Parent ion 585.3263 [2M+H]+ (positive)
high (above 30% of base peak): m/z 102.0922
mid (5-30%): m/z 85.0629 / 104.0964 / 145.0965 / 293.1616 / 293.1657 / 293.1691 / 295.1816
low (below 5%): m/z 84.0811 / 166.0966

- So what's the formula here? C16H21FN2O2
- Annotate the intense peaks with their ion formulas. 293.1657 C16H22FN2O2+, 145.0965 C6H13N2O2+, 104.0964 C4H12N2O+, 102.0922 C5H12NO+, 85.0629 C5H9O+, 84.0811 C5H10N+
- What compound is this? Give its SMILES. O=C(NCC1(c2cccc(F)c2)CC1)NC1CCCOC1
- Instrument: Bruker timsTOF Pro 2
- Which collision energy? 40 eV
- Collision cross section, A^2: 237.9
